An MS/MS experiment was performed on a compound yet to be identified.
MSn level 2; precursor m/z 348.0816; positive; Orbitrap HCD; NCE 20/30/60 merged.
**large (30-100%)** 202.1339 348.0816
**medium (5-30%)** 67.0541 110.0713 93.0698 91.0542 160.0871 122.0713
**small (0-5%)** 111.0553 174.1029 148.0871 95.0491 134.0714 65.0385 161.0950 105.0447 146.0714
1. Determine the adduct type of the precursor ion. [M+H]+
2. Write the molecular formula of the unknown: C15H18BrN5
3. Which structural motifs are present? aniline nitrogen, piperidine, pyrrolidine, pyrazole, aryl bromide
4. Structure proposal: Cc1cncc(N2C3CCC2CC(n2cc(Br)cn2)C3)n1
